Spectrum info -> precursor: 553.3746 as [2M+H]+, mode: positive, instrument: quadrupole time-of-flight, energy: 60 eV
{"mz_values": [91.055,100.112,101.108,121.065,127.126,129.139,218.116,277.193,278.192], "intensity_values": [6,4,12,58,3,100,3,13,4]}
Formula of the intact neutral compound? C16H24N2O2. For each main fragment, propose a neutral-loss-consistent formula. 129.139 C7H17N2+; 121.065 C8H9O+; 101.108 C5H13N2+. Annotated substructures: amide, methoxy, secondary amine, benzene ring, pyrrolidine. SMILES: CCCN(C(=O)Cc1ccccc1OC)C1CCNC1.
